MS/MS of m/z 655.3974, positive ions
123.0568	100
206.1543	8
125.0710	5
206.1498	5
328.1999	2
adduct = [2M+H]+
neutral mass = 327.1947
formula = C19H25N3O2
smiles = COc1ccccc1CC1CCN(C(=O)c2n[nH]c(C)c2C)CC1
instrument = Bruker timsTOF Pro 2
collision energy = 60 eV
ccs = 263.8
